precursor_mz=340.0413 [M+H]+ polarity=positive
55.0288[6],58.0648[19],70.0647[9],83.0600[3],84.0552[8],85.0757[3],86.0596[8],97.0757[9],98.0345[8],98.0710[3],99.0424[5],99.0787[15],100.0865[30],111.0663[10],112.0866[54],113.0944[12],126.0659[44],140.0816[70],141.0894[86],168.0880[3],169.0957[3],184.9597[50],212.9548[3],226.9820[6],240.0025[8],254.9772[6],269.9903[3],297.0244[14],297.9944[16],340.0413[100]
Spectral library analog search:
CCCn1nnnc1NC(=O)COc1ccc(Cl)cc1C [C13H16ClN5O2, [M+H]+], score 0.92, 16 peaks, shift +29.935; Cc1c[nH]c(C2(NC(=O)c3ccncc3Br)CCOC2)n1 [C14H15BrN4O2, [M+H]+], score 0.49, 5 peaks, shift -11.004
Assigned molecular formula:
C12H14BrN5O2
Functional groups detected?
amide, benzene ring, aryl bromide
In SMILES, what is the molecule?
CCCn1nnnc1NC(=O)COc1ccc(Br)cc1
MS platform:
Orbitrap ID-X
Which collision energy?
20% (normalized)
